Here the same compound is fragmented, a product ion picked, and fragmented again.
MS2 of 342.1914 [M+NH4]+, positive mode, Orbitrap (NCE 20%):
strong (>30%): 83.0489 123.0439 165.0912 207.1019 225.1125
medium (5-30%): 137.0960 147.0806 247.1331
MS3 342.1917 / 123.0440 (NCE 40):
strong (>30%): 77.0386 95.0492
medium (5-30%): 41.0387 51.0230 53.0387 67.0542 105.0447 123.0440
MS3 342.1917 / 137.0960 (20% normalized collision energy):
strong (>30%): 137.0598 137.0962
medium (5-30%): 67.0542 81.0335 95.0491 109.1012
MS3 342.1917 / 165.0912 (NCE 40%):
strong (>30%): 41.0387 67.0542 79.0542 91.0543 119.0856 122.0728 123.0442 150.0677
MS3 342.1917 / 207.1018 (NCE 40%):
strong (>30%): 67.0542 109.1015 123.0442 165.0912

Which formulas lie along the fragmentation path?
C17H28NO6+, minus C10H21NO4 gives C7H7O2+
C17H28NO6+, minus C8H15NO5 gives C9H13O+
C17H28NO6+, minus C7H15NO4 gives C10H13O2+
C17H28NO6+, minus C5H13NO3 gives C12H15O3+
1. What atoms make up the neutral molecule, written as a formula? C17H24O6
2. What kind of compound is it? Lipids and lipid-like molecules > Prenol lipids > Monoterpenoids
3. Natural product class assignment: Terpenoids > Sesquiterpenoids
4. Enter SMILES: CC=C(C)C(=O)OC1C=C(CO)C(=O)C(OC(C)=O)C1C(C)C
5. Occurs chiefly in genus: Sphaeranthus
